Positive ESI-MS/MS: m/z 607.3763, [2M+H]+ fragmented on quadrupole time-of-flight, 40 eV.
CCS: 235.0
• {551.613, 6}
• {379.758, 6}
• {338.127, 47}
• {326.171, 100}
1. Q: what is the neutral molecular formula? C18H25NO3
2. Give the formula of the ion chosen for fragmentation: C36H51N2O6+
3. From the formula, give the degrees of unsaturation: 7
